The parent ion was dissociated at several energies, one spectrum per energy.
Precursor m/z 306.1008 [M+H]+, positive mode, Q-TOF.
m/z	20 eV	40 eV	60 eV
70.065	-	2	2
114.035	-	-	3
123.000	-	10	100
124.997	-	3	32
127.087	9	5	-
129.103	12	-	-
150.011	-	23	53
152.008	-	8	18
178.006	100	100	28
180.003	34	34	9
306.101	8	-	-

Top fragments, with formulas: 178.006 C9H5ClNO+, 150.011 C8H5ClN+, 129.103 C6H13N2O+
Neutral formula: C15H16ClN3O2
2D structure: CN1CCCN(C(=O)c2cc3cc(Cl)ccc3[nH]2)CC1=O
Give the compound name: 4-(5-chloro-1H-indole-2-carbonyl)-1-methyl-1,4-diazepan-2-one
